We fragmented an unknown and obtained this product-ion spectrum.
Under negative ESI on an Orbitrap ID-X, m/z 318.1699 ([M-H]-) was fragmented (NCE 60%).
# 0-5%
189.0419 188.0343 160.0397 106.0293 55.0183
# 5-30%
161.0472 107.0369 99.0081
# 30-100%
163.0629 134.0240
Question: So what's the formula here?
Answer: C18H25NO4
Question: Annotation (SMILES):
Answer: C(=O)(CCC(=O)O)Nc1ccc(OCCC2CCCCC2)cc1
